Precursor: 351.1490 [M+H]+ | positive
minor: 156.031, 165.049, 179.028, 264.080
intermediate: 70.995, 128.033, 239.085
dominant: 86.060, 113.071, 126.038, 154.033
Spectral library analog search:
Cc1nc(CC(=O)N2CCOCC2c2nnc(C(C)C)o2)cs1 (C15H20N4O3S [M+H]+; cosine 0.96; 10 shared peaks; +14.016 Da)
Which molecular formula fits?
C16H22N4O3S
Elucidated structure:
CCc1nc(CC(=O)N2CCOCC2c2nnc(C(C)C)o2)cs1
Any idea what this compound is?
2-(2-ethyl-1,3-thiazol-4-yl)-1-{3-[5-(propan-2-yl)-1,3,4-oxadiazol-2-yl]morpholin-4-yl}ethan-1-one
MS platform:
Bruker timsTOF Pro 2
Energy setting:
40 eV
Collision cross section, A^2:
179.8
